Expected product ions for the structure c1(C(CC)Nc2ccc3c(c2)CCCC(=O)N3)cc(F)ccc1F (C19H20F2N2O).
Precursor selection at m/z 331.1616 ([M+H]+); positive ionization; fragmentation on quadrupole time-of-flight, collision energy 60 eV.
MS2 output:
m/z (Th): 94.0651 101.0197 107.0292 108.0684 115.0545 117.0574 121.0763 127.0357 130.0652 131.0727 132.0808 133.0773 142.0654 143.0714 147.0923 159.0923
Relative intensity: 4 5 4 6 4 3 44 100 4 5 10 7 3 3 10 8
ion: - - [C7H4F+] [C6H8N2+] [C9H7+] [C8H7N+] [C7H9N2+] [C7H5F2+] [C9H8N+] [C9H9N+] [C9H10N+] - [C10H8N+] [C10H9N+] - -
